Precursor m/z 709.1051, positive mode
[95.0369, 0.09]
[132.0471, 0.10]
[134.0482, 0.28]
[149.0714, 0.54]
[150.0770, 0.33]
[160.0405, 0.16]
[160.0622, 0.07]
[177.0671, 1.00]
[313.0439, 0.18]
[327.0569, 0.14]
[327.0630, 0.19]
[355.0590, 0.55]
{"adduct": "[2M+H]+", "neutral_mass": "354.0486", "formula": "C15H12F2N2O4S", "groups": "lactam; aniline nitrogen; sulfonamide; benzene ring; aryl fluoride", "smiles": "c1(F)cc(F)ccc1S(=O)(=O)Nc1ccc2c(c1)NC(=O)C(C)O2", "instrument": "Bruker timsTOF Pro 2", "collision_energy": "60 eV", "ccs": "244.9"}
